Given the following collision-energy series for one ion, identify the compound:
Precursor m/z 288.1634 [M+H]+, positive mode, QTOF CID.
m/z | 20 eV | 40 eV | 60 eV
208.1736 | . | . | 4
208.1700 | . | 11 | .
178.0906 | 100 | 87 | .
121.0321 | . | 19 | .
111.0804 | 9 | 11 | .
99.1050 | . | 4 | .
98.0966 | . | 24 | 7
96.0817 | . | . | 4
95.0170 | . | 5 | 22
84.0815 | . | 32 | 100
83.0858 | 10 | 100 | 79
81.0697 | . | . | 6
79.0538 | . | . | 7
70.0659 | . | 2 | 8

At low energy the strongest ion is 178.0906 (C7H16NO2S+), but at high energy 84.0815 (C5H10N+) outgrows it.
Question: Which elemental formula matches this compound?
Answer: C14H25NO3S
Question: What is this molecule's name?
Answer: 2-cyclopentyl-N-cyclopropyl-N-(1-methanesulfonylpropan-2-yl)acetamide
Question: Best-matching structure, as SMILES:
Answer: CC(CS(C)(=O)=O)N(C(=O)CC1CCCC1)C1CC1
